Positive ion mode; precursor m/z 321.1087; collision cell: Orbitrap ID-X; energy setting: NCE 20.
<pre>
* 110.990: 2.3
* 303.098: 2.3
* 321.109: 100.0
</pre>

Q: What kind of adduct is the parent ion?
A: [M+H]+
Q: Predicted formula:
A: C16H20N2OS2
Q: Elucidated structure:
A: CC(C)(C)C1CCc2nc(NC(=O)c3cccs3)sc2C1
Q: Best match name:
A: N-(6-tert-butyl-4,5,6,7-tetrahydro-1,3-benzothiazol-2-yl)thiophene-2-carboxamide
